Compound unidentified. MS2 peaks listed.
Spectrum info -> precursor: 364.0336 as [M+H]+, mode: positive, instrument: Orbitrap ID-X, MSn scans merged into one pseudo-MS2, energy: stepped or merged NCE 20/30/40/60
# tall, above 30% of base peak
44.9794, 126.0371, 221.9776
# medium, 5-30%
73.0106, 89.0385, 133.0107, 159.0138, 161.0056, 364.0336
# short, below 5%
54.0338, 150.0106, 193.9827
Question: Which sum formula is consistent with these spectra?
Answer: C16H14ClN3OS2
Question: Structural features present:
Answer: amide; benzene ring; thiazole; aryl chloride
Question: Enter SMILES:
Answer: Cc1csc(CCNC(=O)c2sc(Cl)nc2-c2ccccc2)n1
